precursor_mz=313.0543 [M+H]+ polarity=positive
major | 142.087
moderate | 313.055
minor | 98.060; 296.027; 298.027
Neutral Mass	312.0473
Formula	C13H17BrN2O2
Precursor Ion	C13H18BrN2O2+
Smiles	c1ccc(Br)cc1NCCNC(=O)C1CCOC1
Instrument	Bruker timsTOF Pro 2
Collision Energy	20 eV
Ccs	166.3
